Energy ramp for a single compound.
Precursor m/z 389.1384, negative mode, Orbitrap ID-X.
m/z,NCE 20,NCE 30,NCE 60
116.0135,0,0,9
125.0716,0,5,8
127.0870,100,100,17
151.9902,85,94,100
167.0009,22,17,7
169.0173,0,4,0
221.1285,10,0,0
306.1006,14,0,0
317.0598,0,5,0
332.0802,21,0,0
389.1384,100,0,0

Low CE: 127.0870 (C6H11N2O-) most intense. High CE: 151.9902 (C7H3ClNO-) most intense.
{"adduct": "[M-H]-", "formula": "C19H23ClN4O3", "smiles": "CN(CC(=O)NC1CC1)C(=O)C1CCN(c2noc3ccc(Cl)cc23)CC1"}
